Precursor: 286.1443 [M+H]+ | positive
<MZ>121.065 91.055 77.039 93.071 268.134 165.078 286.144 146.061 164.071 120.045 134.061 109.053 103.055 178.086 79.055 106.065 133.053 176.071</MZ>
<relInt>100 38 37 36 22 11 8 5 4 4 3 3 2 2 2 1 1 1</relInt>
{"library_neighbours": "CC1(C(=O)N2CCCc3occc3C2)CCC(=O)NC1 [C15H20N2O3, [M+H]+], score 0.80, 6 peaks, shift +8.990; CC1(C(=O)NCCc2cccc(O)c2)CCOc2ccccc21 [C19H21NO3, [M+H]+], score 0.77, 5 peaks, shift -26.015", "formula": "C17H19NO3", "fragments": "121.065 C8H9O+; 91.055 C7H7+; 77.039 C6H5+", "diagnostic_ions": "91.055 = benzyl/tropylium, 77.039 = phenyl", "rdbe": "9", "groups": "alcohol; aniline nitrogen; benzene ring", "smiles": "OCc1ccc(CN2CC(CO)Oc3ccccc32)cc1", "instrument": "Bruker timsTOF Pro 2", "collision_energy": "stepped 20/40/60 eV", "ccs": "166.8"}
